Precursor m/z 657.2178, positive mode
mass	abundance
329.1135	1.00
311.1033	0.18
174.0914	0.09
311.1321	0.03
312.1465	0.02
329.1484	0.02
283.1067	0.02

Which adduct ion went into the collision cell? [2M+H]+. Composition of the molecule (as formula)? C17H16N2O5. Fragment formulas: 329.1135 C17H17N2O5+; 311.1033 C17H15N2O4+; 174.0914 C11H12NO+. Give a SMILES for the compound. CC1CC(NC(=O)c2ccc(C(=O)O)o2)C(=O)N1c1ccccc1. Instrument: Bruker timsTOF Pro 2. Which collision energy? 40 eV. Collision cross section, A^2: 238.9.
